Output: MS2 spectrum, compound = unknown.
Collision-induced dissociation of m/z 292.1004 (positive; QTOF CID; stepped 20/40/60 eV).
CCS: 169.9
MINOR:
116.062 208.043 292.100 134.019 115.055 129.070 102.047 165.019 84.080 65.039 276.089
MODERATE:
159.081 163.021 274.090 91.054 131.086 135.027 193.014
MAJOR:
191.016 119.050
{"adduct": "[M+H]+", "neutral_losses": "H2O (water) to 274.090", "formula": "C15H17NO3S", "smiles": "Cc1ccc(-c2ccc(C(=O)NCC3(CO)CC3)s2)o1"}
